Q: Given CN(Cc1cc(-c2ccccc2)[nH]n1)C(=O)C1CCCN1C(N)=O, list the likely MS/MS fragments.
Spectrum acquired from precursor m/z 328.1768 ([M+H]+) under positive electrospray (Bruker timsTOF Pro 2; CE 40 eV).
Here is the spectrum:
m/z & intensity \\
70.066 & 5 \\
113.072 & 8 \\
127.055 & 3 \\
128.063 & 6 \\
129.070 & 5 \\
157.076 & 100 \\
188.119 & 7 \\
